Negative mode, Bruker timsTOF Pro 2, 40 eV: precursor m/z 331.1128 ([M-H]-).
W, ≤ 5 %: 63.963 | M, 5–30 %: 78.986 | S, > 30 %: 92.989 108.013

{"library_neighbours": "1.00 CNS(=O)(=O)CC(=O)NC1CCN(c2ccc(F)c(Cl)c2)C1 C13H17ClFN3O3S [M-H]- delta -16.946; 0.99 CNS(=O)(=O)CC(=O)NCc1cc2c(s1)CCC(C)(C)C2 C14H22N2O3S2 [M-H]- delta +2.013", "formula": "C17H20N2O3S", "groups": "amide, sulfonamide, benzene ring", "smiles": "CNS(=O)(=O)CC(=O)NCc1ccc(-c2cccc(C)c2)cc1"}
